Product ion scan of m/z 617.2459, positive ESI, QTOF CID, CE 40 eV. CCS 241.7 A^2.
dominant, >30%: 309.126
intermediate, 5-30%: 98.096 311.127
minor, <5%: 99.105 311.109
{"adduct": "[2M+H]+", "formula": "C15H20N2O3S", "fragments": "309.126 C15H21N2O3S+; 98.096 C6H12N+", "smiles": "CC1CCN(S(=O)(=O)c2ccc3c(c2)C(=O)NCC3)CC1"}
